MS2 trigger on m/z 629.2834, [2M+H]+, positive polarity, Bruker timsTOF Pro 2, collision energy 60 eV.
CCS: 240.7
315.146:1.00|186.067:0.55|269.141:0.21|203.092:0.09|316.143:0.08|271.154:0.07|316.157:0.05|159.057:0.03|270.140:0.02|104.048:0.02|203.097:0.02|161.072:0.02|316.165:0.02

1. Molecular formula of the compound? C16H18N4O3
2. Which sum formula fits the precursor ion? C32H37N8O6+
3. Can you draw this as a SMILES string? Cc1cc(-n2cncn2)ccc1C(=O)NC1(C(=O)O)CCCC1
